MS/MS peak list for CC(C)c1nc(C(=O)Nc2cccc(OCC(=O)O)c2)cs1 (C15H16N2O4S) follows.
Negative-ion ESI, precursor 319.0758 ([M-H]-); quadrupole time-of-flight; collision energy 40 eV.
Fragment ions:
strong (>30%): 211.0508 227.0822
medium (5-30%): 126.0393 134.0254 172.0279 175.0523 212.0586 225.0657
weak (<5%): 146.0253 186.0440 199.0861 218.0637
Ion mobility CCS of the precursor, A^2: 188.1
